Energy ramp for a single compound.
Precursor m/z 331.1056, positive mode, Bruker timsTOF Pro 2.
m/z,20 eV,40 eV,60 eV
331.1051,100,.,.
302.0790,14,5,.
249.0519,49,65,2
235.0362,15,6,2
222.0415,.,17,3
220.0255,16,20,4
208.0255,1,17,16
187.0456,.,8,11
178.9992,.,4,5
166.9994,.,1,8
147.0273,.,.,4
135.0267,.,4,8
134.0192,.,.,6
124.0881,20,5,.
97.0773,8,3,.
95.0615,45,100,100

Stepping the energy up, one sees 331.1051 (C16H19N4S2+) lose its lead to 95.0615 (C5H7N2+).
{"adduct": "[M+H]+", "fragments": "302.0790 C15H16N3S2+; 249.0519 C12H13N2S2+; 235.0362 C11H11N2S2+; 222.0415 C11H12NS2+; 220.0255 C11H10NS2+; 208.0255 C10H10NS2+; 124.0881 C6H10N3+; 95.0615 C5H7N2+", "formula": "C16H18N4S2", "smiles": "c1cnc(CN2CCc3sc(-c4csc(C)n4)cc3C2)n1C", "name": "2-methyl-4-{5-[(1-methyl-1H-imidazol-2-yl)methyl]-4H,5H,6H,7H-thieno[3,2-c]pyridin-2-yl}-1,3-thiazole"}
